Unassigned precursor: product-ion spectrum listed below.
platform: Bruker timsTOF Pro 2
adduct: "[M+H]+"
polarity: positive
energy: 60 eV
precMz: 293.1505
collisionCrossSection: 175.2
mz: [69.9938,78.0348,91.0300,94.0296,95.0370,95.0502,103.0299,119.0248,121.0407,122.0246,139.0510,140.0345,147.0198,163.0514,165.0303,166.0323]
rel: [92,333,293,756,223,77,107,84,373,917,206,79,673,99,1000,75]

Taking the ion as [M+H]+, the neutral mass is 293.1505 - 1.0073 = 292.1432 Da.
A 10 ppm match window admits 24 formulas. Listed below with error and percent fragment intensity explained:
C15H20N2O4 +3.1 ppm, 97%
C13H22F2N2OS +3.9 ppm, 46%
C13H17FN6O -5.4 ppm, 42%
Annotation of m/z 122.0246 as C6H4NO2+ requires C15H20N2O4; C13H22F2N2OS cannot supply it.
Looks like C15H20N2O4 is the answer: fragments fit, +3.1 ppm, RDBE 7.
Sub-formulas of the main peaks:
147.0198 C7H3N2O2+, loss of C8H18O2
122.0246 C6H4NO2+, loss of C9H17NO2
121.0407 C6H5N2O+, loss of C9H16O3
94.0296 C5H4NO+, loss of C10H17NO3
78.0348 C5H4N+, loss of C10H17NO4
Substructure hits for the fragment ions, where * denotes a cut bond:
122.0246 *Oc1ccc(C(*)=O)cn1
121.0407 *NC(=O)c1ccc(*)nc1
94.0296 *Oc1ccc(*)cn1
78.0348 *c1ccc(*)nc1
Identified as CC(C)Oc1ccc(C(=O)NC2CCCC2C(=O)O)cn1 (molecular formula C15H20N2O4).
Alternative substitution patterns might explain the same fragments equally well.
